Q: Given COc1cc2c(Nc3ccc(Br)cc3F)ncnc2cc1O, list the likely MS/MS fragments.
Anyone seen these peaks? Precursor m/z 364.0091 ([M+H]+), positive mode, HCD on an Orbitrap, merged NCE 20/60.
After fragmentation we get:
strong (>30%): 364.0087 [C15H12BrFN3O2+]
medium (5-30%): 222.0661 245.9787 250.0609 [C14H8N3O2+] 272.9896 299.9767 [C13H7BrN3O+] 300.9845 328.9791 [C14H8BrN3O2+]
weak (<5%): 266.0923 [C15H12N3O2+] 270.0673 [C14H9FN3O2+] 271.9818 329.9868 [C14H9BrN3O2+]
